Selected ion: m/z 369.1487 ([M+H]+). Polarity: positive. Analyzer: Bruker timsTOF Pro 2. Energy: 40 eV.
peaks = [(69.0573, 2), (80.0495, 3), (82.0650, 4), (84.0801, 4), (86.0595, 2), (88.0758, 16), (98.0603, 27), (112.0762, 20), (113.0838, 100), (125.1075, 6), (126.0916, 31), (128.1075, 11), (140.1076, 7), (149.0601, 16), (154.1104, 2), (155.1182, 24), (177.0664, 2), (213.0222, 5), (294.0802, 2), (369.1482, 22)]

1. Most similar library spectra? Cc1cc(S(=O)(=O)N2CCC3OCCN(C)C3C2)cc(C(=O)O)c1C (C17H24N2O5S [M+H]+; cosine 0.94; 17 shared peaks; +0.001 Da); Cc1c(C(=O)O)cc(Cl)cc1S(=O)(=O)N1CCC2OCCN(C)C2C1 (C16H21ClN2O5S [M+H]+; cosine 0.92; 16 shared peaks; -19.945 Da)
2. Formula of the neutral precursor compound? C17H24N2O5S
3. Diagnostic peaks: 84.0801 = tetrahydropyridinium (piperidine type)
4. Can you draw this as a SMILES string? Cc1cc(C)c(S(=O)(=O)N2CCC3OCCN(C)C3C2)cc1C(=O)O
